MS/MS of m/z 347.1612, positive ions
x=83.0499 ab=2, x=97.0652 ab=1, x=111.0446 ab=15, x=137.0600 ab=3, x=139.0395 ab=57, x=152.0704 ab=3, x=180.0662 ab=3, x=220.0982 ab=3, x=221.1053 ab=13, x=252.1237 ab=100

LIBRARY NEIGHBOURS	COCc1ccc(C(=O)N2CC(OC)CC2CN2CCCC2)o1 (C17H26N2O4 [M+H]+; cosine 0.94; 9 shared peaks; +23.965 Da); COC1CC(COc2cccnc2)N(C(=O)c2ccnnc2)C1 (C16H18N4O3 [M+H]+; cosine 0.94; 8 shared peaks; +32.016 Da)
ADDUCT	[M+H]+
CANDIDATE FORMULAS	C16H27FN2OS2 (-2.8 ppm), C18H22N2O5 (+3.0 ppm), C13H28FO7P (-5.0 ppm), C18H23ClN4O (-6.1 ppm); 63 CHNOPSFCl formulas within 10 ppm
FORMULA	C18H22N2O5
FRAGMENTS	252.1237 C13H18NO4+, 220.0982 C12H14NO3+, 152.0704 C8H10NO2+, 139.0395 C7H7O3+, 111.0446 C6H7O2+
GROUPS	amide, methoxy, pyridine, pyrrolidine, furan
SMILES	COCc1ccc(C(=O)N2CC(OC)CC2COc2cccnc2)o1
INSTRUMENT	Bruker timsTOF Pro 2
COLLISION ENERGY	40 eV
CCS	256.9
